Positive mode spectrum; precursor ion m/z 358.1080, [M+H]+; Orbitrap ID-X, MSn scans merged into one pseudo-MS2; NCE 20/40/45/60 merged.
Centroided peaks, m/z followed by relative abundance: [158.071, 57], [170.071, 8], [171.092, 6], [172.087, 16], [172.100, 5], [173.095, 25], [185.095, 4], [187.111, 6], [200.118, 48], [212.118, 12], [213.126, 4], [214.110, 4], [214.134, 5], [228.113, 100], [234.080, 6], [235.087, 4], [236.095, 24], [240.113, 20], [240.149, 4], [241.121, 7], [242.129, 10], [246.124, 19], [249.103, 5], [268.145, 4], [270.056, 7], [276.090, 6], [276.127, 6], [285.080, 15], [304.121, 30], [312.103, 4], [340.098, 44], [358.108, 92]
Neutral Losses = H2O (water) to 340.098
Formula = C16H21Cl2N3O2
Smiles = Cn1c(CCCC(=O)O)nc2cc(N(CCCl)CCCl)ccc21
Name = Bendamustine
